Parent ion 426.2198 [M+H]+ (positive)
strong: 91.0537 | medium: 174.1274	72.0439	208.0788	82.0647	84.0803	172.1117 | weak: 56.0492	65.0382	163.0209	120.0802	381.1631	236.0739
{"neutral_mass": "425.2137", "formula": "C24H31N3O2S", "fragments": "208.0788 C11H14NOS+; 174.1274 C12H16N+; 172.1117 C12H14N+; 91.0537 C7H7+; 84.0803 C5H10N+; 82.0647 C5H8N+; 72.0439 C3H6NO+", "diagnostic_ions": "91.0537 = benzyl/tropylium; 84.0803 = tetrahydropyridinium (piperidine type)", "smiles": "C1CC(NC(=O)C2CCc3sc(C(=O)N(C)C)cc3C2)CCN1Cc1ccccc1", "name": "N5-(1-BENZYLPIPERIDIN-4-YL)-N2,N2-DIMETHYL-4,5,6,7-TETRAHYDRO-1-BENZOTHIOPHENE-2,5-DICARBOXAMIDE", "instrument": "Orbitrap ID-X", "collision_energy": "NCE 60"}
